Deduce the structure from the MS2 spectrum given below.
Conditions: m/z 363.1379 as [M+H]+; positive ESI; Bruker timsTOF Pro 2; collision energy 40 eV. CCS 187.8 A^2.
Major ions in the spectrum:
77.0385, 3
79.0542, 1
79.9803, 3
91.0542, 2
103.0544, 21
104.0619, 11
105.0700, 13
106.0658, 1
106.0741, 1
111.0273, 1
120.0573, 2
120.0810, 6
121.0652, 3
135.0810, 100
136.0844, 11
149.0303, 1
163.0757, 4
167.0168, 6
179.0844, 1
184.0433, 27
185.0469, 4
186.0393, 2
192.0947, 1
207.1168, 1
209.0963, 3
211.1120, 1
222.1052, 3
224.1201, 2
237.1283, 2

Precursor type [M+H]+; M(neutral) = 363.1379 - 1.0073 = 362.1306 Da.
Accurate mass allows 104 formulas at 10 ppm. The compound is C18H22N2O4S (+1.6 ppm, 9 rings plus double bonds).
Key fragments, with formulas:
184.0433 C8H10NO2S+, loss of C10H13NO2
135.0810 C9H11O+, loss of C9H12N2O3S
105.0700 C8H9+, loss of C10H14N2O4S
104.0619 C8H8+, loss of C10H15N2O4S
103.0544 C8H7+, loss of C10H16N2O4S
Suggested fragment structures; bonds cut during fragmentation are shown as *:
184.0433 *C(C)c1cccc(S(N)(=O)=O)c1
135.0810 *Cc1ccc(C)c(OC)c1
Structure: COc1cc(CC(=O)NC(C)c2cccc(S(N)(=O)=O)c2)ccc1C (C18H22N2O4S).
